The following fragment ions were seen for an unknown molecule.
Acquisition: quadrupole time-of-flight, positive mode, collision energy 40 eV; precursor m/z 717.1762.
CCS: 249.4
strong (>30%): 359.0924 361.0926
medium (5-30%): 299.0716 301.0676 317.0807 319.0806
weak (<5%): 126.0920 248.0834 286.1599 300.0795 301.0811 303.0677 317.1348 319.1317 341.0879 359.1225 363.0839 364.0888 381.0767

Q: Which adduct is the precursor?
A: [2M+H]+
Q: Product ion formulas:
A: 359.0924 C16H21Cl2N2O3+; 299.0716 C14H17Cl2N2O+
Q: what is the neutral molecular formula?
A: C16H20Cl2N2O3
Q: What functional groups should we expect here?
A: amide; alcohol; benzene ring; piperidine; aryl chloride
Q: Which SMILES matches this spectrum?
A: CC(=O)N1CCCC(O)(C(=O)NCCc2ccc(Cl)c(Cl)c2)C1
